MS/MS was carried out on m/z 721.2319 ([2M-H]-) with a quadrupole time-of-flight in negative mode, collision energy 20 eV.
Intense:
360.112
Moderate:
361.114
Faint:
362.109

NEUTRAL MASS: 361.1193
FORMULA: C18H20ClN3O3
FRAGMENTS: 360.112 C18H19ClN3O3-
